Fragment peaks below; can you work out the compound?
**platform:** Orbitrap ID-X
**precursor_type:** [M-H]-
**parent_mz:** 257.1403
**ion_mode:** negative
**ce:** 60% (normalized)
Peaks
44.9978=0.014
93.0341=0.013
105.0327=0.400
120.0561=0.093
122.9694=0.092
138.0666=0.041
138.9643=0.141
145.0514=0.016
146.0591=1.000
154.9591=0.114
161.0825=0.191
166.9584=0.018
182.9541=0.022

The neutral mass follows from [M-H]- as 257.1403 + 1.0073 = 258.1476 Da.
6 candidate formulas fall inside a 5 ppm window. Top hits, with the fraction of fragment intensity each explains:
C14H18N4O -1.9 ppm, 81%
C9H18F4N4 +3.2 ppm, 46%
C13H22O5 +3.3 ppm, 1%
C7H15FN10 +4.1 ppm, 78%
The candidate C14H18N4O wins on explained fragment intensity; error -1.9 ppm, RDBE 8.
Fragment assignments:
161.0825 C8H9N4-, loss of C6H8O
146.0591 C7H6N4-, loss of C7H11O
Cleaved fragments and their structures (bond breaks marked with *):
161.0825 *Nc1cnc2c(c1)c(C)nn2C
With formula C14H18N4O, the structure that explains the spectrum is Cc1nn(C)c2ncc(NC(=O)C3CC3(C)C)cc12.
